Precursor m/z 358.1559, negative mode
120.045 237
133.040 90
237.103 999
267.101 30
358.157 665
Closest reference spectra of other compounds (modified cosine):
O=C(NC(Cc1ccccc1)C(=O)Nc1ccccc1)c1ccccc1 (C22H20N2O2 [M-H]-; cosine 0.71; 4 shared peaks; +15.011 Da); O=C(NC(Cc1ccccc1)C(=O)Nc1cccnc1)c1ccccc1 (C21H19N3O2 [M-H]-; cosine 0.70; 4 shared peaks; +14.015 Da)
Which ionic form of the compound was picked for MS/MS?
[M-H]-
What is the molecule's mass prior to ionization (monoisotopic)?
359.1634
Empirical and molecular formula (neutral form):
C22H21N3O2
What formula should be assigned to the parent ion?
C22H20N3O2-
Key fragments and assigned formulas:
237.103 C15H13N2O-; 133.040 C7H5N2O-; 120.045 C7H6NO-
Which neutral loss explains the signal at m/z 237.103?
C7H7NO
Connectivity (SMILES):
O=C(NC(Cc1ccccc1)C(=O)NCc1ccccn1)c1ccccc1
Instrument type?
Bruker timsTOF Pro 2
Which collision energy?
20 eV
Collision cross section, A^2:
190.1
